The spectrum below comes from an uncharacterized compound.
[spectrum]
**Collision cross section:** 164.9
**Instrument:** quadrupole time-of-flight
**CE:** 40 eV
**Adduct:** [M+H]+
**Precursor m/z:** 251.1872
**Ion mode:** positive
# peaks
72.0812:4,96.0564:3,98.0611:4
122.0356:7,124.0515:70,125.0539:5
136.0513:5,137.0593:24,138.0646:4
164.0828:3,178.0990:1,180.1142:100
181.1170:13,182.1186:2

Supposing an [M+H]+ ion, M works out to 251.1872 - 1.0073 = 250.1799 Da.
5 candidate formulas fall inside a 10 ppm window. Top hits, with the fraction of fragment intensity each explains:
C13H22N4O +2.2 ppm, 89%
C10H23FN4O2 -2.3 ppm, 2%
C11H27N2O2P -4.4 ppm, 2%
Fragment-based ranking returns C13H22N4O; error = +2.2 ppm, RDBE = 5.
Taking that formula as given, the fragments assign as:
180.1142 C9H14N3O+, loss of pyrrolidine (C4H9N)
137.0593 C6H7N3O+, loss of C7H16N
136.0513 C6H6N3O+, loss of C7H17N
124.0515 C5H6N3O+, loss of C8H17N
122.0356 C5H4N3O+, loss of C8H19N
Here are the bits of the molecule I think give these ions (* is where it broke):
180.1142 *C(=O)Nc1cc(CC(C)C)nn1C
137.0593 *Cc1cc(NC(*)=O)n(C)n1
136.0513 *Cc1cc(NC(*)=O)n(C)n1
124.0515 *C(=O)Nc1cc(*)nn1C
We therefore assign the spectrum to Cn1nc(CC(C)C)cc1NC(=O)N1CCCC1, a compound of formula C13H22N4O.
